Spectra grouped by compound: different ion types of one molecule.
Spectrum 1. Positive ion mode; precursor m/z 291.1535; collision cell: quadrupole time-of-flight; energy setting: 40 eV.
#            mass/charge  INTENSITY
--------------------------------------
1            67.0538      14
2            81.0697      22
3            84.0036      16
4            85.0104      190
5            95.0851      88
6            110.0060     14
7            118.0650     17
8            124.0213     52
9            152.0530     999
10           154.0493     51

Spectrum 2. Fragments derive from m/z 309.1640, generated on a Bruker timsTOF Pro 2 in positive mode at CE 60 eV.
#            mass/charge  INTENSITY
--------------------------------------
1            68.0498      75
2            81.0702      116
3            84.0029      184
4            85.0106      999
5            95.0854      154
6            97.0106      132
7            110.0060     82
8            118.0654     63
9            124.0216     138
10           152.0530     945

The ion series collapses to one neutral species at 308.1568 from 291.1535 as [M+H-H2O]+, 308.1567 from 309.1640 as [M+H]+.
{"formula": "C16H24N2O2S", "fragments": "from the [M+H-H2O]+ precursor, 152.0530 C8H10NS+; 124.0213 C6H6NS+; 95.0851 C7H11+", "smiles": "CC(NC(=O)CC1(O)CCCCC1)c1csc(C2CC2)n1"}
